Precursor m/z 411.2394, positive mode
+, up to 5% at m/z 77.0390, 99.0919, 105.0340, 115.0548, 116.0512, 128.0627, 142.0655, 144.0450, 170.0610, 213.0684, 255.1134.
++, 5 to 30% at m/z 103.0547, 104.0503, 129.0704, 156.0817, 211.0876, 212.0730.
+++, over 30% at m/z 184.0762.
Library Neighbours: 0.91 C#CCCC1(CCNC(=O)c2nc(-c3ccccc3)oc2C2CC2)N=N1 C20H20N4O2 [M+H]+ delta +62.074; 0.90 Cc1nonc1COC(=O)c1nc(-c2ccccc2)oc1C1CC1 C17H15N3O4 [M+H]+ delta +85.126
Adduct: [M+H]+
Formula: C23H30N4O3
Smiles: CCC(C)NC(=O)CN1CCN(C(=O)c2nc(-c3ccccc3)oc2C2CC2)CC1
Name: N-(butan-2-yl)-2-[4-(5-cyclopropyl-2-phenyl-1,3-oxazole-4-carbonyl)piperazin-1-yl]acetamide
Instrument: Bruker timsTOF Pro 2
Collision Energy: 60 eV
Ccs: 217.7
